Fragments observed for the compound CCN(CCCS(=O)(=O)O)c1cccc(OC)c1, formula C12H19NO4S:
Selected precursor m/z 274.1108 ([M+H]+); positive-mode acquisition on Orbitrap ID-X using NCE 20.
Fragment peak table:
274.1111 100 C12H20NO4S+
246.0798 6 C10H16NO4S+
245.0719 3 C10H15NO4S+
152.1071 10 C9H14NO+
151.0993 9 C9H13NO+
